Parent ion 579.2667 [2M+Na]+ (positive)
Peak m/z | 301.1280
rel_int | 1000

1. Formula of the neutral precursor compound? C13H18N4O3
2. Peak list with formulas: 301.1280 C13H18N4NaO3+
3. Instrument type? Bruker timsTOF Pro 2
4. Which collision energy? 20 eV
5. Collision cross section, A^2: 233.3
